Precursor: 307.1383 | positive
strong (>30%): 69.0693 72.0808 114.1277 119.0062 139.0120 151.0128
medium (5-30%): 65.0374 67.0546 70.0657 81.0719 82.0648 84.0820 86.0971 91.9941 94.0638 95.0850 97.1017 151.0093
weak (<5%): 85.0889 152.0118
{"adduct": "[M+H]+", "candidate_formulas": "C12H17F3N4O2 (+2.2 ppm), C16H25Cl2F (-2.3 ppm), C14H23FO4S (+3.0 ppm), C12H20F2N4OS (-5.1 ppm); 30 CHNOPSFCl formulas within 10 ppm", "formula": "C12H17F3N4O2", "fragments": "151.0128 C4H2F3N2O+; 72.0808 C4H10N+; 69.0693 C5H9+", "smiles": "CCCC1(CNC(=O)NCc2nc(C(F)(F)F)no2)CC1", "instrument": "Bruker timsTOF Pro 2", "collision_energy": "60 eV", "ccs": "166.8"}
